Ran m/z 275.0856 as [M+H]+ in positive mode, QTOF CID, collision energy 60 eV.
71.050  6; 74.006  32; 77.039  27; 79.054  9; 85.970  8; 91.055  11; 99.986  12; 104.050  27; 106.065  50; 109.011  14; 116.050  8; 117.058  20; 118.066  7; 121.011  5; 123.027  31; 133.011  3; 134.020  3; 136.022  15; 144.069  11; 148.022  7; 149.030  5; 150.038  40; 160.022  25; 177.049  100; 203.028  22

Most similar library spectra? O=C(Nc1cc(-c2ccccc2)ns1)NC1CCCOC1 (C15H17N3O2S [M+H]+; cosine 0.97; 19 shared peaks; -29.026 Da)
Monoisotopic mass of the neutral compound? 274.0776
Candidate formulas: C6H16ClFN6OS (+1.6 ppm), C14H14N2O2S (+2.6 ppm), C13H19ClO2S (-4.0 ppm), C8H14ClF3N4O (-9.1 ppm); 40 CHNOPSFCl formulas within 10 ppm
Formula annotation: C14H14N2O2S
Neutral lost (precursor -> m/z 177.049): C5H6O2
What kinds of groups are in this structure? amide; benzene ring
Structure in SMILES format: O=C(Nc1cc(-c2ccccc2)ns1)C1CCCO1
